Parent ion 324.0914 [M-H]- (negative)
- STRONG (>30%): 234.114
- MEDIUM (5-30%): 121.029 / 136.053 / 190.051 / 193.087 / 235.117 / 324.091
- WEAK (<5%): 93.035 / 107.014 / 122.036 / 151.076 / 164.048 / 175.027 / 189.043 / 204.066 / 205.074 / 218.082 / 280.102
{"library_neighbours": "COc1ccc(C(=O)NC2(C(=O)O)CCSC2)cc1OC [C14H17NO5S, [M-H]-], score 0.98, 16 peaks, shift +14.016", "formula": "C15H19NO5S", "groups": "carboxylic acid; amide; methoxy; thioether; benzene ring", "smiles": "CCOc1ccc(C(=O)NC2(C(=O)O)CCSC2)cc1OC", "instrument": "Bruker timsTOF Pro 2", "collision_energy": "stepped 20/40/60 eV", "ccs": "184.1"}
